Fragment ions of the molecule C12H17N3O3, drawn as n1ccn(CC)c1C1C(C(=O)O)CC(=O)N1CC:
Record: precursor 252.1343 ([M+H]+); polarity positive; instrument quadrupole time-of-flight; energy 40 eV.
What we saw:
up to 5%: 120.0690,106.0530,119.0606,207.0775,121.0757,137.0716,133.0404,112.0760 | 5 to 30%: 179.0823,107.0609,133.0766,134.0850,69.0453,156.0664,163.0873,161.0727,82.0531 | over 30%: 97.0767,84.0813,135.0921
